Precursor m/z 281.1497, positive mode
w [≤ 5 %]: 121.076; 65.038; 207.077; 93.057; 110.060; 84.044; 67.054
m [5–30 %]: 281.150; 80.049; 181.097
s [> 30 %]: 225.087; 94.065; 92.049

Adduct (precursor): [M+H]+
What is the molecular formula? C14H20N2O4
Which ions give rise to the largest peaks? 225.087 C10H13N2O4+, 94.065 C6H8N+, 92.049 C6H6N+
Propose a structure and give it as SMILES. CC(C)(C)OC(=O)N(CCC(=O)O)Cc1cccnc1
Which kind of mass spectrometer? Orbitrap ID-X
Energy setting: stepped or merged NCE 15/20/30/60
